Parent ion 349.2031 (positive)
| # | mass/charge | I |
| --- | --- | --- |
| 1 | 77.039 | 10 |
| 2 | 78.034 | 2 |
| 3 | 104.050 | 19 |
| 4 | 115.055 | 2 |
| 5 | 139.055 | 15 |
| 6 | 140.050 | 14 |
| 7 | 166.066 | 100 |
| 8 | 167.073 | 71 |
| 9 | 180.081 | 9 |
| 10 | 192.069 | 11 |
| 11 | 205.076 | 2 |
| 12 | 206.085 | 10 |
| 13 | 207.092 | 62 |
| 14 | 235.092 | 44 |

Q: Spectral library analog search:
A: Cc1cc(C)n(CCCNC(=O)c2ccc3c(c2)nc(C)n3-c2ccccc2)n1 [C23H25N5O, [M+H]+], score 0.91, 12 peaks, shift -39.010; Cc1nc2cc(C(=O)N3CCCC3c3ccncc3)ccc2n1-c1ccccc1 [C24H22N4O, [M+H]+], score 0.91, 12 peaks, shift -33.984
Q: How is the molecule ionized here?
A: [M+H]+
Q: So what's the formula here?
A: C21H24N4O
Q: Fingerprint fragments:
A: 77.039 = phenyl
Q: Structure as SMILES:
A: Cc1nc2cc(C(=O)N3CCCC(N)C3C)ccc2n1-c1ccccc1
Q: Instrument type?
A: Bruker timsTOF Pro 2
Q: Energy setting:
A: 60 eV
Q: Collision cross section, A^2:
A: 192.9
